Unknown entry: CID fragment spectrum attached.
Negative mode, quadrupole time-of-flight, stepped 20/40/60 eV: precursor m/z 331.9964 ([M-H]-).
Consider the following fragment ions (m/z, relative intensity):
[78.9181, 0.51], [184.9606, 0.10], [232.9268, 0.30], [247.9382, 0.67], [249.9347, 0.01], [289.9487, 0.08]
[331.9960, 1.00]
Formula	C12H16BrNO3S
Smiles	S(=O)(=O)(NC(CO)CC=C)c1cc(C)cc(Br)c1
